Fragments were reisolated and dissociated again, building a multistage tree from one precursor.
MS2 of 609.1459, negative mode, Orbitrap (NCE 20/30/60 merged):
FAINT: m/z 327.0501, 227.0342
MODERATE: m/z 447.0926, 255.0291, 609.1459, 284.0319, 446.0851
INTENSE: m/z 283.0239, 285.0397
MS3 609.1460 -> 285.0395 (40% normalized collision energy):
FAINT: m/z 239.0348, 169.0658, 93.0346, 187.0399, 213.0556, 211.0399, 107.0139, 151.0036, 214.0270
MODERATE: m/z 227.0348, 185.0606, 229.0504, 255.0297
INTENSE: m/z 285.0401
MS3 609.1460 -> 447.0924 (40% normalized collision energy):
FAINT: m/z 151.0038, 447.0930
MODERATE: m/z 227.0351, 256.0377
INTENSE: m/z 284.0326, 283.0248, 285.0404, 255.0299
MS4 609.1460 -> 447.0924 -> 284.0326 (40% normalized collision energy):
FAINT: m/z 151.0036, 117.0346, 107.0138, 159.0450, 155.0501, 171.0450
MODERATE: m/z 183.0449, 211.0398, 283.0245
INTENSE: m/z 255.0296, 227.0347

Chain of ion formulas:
C27H29O16- -(C12H20O10)-> C15H9O6-
C27H29O16- -(C6H10O5)-> C21H19O11- -(C6H11O5)-> C15H8O6-
Question: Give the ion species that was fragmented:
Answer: [M-H]-
Question: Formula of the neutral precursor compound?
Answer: C27H30O16
Question: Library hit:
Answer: Kaempferol 3,7-diglucoside
Question: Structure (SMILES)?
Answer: O=c1c(OC2OC(CO)C(O)C(O)C2O)c(-c2ccc(O)cc2)oc2cc(OC3OC(CO)C(O)C(O)C3O)cc(O)c12
Question: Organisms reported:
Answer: Vicia faba, Trigonella foenum-graecum and 12 more
